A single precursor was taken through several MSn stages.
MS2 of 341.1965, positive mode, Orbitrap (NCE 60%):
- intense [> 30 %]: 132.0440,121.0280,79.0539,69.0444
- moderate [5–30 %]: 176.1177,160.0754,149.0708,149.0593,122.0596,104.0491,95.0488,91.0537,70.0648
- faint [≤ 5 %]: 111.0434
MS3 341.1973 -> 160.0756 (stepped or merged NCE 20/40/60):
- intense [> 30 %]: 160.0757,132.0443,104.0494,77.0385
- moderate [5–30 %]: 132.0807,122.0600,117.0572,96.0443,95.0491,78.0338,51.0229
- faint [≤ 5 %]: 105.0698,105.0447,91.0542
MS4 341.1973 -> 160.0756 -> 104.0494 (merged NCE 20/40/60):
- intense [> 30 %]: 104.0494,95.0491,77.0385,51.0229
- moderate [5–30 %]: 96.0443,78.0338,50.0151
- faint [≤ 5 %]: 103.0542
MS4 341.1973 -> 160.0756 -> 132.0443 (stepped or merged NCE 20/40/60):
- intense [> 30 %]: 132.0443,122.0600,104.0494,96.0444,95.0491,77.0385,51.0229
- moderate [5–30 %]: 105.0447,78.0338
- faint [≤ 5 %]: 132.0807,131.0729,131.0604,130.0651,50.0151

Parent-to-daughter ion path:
C19H25N4O2+ -(C9H15N3O)-> C10H10NO+ -(C3H4O)-> C7H6N+
C19H25N4O2+ -(C9H15N3O)-> C10H10NO+ -(C2H4)-> C8H6NO+
ADDUCT	[M+H]+
FORMULA	C19H24N4O2
SMILES	O=C(NC1CC(Cn2cccn2)CC1O)c1ccc(C2CCC2)nc1
